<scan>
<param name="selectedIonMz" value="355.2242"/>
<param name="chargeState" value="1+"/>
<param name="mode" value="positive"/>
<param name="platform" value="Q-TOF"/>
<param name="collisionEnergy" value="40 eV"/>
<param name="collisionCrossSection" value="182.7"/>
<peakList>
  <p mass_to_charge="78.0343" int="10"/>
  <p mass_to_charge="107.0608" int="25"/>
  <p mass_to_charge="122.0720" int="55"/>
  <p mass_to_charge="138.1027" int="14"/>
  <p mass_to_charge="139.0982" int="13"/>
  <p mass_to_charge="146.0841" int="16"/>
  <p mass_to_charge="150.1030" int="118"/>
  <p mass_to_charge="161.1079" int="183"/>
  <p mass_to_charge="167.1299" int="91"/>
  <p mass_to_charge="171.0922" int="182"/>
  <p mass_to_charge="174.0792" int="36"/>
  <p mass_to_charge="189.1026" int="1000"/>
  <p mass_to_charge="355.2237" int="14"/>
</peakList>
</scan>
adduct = [M+H]+
candidate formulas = C19H26N6O (+0.3 ppm), C16H27FN6O2 (-2.9 ppm), C16H32F2N2O2S (+4.7 ppm); 35 CHNOPSFCl formulas within 10 ppm
formula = C19H26N6O
rdbe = 10
smiles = CC1CN(c2ccccn2)CC1C(=O)NCc1nnc(C2CCC2)n1C
